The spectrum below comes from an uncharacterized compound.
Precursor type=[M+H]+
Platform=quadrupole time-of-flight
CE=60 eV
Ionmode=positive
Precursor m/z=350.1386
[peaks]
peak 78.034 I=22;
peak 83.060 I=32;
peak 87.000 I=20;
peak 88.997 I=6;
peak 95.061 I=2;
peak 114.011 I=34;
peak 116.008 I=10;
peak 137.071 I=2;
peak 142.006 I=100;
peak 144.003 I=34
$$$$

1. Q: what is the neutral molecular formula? C16H20ClN5O2
2. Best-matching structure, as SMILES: CN1C(=O)CCC(NC(=O)c2cc(Cl)cn2C)C1c1cncn1C
